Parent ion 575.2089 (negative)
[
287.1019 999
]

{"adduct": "[2M-H]-", "formula": "C13H15F3N2O2", "instrument": "Bruker timsTOF Pro 2", "collision_energy": "40 eV", "ccs": "220.6"}
